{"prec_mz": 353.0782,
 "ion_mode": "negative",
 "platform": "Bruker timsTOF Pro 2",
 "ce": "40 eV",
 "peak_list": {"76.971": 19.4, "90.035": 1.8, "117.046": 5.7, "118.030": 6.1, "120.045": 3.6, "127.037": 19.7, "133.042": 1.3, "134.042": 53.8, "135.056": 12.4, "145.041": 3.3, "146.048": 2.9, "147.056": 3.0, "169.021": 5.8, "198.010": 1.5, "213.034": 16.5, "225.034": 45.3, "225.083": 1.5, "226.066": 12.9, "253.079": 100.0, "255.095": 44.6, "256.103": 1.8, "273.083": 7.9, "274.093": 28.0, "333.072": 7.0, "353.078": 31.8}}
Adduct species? [M-H]-. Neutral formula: C16H16F2N2O3S. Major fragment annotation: 273.083 C15H11F2N2O-, 225.034 C9H9N2O3S-, 135.056 C7H7N2O-, 127.037 C7H5F2-, 76.971 CHO2S-. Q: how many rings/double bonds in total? 9. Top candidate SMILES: CS(=O)(=O)Nc1cccc(C(=O)NCCc2c(F)cccc2F)c1. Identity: N-[2-(2,6-difluorophenyl)ethyl]-3-methanesulfonamidobenzamide.
